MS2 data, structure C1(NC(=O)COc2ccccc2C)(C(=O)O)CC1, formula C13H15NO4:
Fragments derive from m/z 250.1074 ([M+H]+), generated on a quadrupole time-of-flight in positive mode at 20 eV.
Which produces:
86.0611:2[C4H8NO+] 91.0546:4[C7H7+] 96.0441:5[C5H6NO+] 97.0523:19[C5H7NO+] 114.0554:17[C5H8NO2+] 121.0652:26[C8H9O+] 158.0954:3[C11H12N+] 159.0806:7 186.0910:6[C12H12NO+] 187.0765:3[C12H11O2+] 204.1024:100[C12H14NO2+] 232.0969:26[C13H14NO3+]
